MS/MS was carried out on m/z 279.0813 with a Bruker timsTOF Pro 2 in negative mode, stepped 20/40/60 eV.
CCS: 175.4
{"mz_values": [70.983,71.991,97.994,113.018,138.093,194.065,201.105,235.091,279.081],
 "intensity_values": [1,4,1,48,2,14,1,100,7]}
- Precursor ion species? [M-H]-
- What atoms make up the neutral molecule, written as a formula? C13H16N2O3S
- Give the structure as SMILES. O=C(O)c1csc(CNC(=O)C2CC3CCC2C3)n1
